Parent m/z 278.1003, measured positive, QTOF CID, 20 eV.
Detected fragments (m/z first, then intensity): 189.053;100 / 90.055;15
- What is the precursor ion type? [M+H]+
- exact_mass_neutral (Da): 277.0926
- What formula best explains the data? C12H14F3NO3
- Annotated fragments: 189.053 C9H8F3O+, 90.055 C3H8NO2+
- RDBE: 5
- SMILES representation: C(OC)C(=O)NC(C)c1ccc(OC(F)(F)F)cc1
